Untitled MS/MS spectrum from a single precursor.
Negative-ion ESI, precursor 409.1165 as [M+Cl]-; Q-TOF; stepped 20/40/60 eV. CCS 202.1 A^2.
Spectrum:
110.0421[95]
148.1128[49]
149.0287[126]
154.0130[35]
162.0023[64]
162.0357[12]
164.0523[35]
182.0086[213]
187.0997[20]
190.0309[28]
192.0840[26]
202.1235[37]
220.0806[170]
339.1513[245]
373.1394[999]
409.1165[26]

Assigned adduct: [M+Cl]-. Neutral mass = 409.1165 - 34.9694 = 374.1471 Da.
For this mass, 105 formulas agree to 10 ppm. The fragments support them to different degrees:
C20H23FN2O2S +1.8 ppm, 100%
C15H18F4N6O -1.9 ppm, 100%
C12H19FN8O5 +2.3 ppm, 99%
Fragment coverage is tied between C20H23FN2O2S and C15H18F4N6O; the assignment is C20H23FN2O2S (+1.8 ppm, RDBE 10).
Breaking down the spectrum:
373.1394 C20H22FN2O2S-, loss of hydrogen chloride (ClH)
220.0806 C12H14NOS-, loss of C8H9ClFNO
182.0086 C8H5FNOS-, loss of C12H18ClNO
162.0023 C8H4NOS-, loss of C12H19ClFNO
110.0421 C6H5FN-, loss of C14H18ClNO2S
Fragment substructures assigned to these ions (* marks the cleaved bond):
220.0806 *SCC(=O)Nc1ccc(C(C)(C)C)cc1
182.0086 *SCC(=O)Nc1ccc(F)cc1
110.0421 *Nc1ccc(F)cc1
Solution: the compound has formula C20H23FN2O2S and SMILES CC(C)(C)c1ccc(NC(=O)CSCC(=O)Nc2ccc(F)cc2)cc1.
